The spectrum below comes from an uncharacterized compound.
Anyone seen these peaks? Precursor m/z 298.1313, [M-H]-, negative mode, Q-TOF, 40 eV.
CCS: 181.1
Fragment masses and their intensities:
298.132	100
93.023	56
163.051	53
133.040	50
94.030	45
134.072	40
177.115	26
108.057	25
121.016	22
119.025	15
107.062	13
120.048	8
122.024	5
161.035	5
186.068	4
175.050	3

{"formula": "C15H17N5O2", "rdbe": "10", "groups": "amide; aniline nitrogen; pyridine; piperazine; pyrimidine", "smiles": "Cc1ccnc(N2CCN(C(=O)c3ccc(=O)[nH]c3)CC2)n1", "name": "5-[4-(4-methylpyrimidin-2-yl)piperazine-1-carbonyl]-1,2-dihydropyridin-2-one"}
